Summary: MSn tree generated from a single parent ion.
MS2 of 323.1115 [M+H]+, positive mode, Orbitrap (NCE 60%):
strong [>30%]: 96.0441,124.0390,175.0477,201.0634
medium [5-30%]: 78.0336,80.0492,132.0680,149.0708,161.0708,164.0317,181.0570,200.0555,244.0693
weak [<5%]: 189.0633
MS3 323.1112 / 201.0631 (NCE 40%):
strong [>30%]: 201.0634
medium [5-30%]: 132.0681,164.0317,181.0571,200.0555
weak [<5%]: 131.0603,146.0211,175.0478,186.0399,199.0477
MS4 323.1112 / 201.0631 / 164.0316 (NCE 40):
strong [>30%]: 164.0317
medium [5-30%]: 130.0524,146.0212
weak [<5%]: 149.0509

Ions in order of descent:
C15H14F3N4O+, minus C6H6N2O gives C9H8F3N2+, minus FH4N gives C9H4F2N+
Identify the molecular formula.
C15H13F3N4O
Structure, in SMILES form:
O=C(NC1CN(c2cc(C(F)(F)F)ccn2)C1)c1ccccn1
